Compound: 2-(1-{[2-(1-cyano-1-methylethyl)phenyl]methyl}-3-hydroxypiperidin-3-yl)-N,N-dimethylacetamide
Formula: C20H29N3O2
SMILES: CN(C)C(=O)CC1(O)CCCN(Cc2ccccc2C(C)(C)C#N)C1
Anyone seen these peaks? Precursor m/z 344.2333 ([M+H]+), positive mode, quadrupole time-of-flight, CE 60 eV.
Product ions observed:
High [> 30 %]: [91.055 / 115.055 / 116.058 / 131.086 / 143.074 / 158.097]
Mid [5–30 %]: [96.081 / 129.071 / 130.067 / 141.071 / 142.067 / 157.089]
Low [≤ 5 %]: [95.074 / 128.063 / 156.082]
CCS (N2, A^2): 182.2
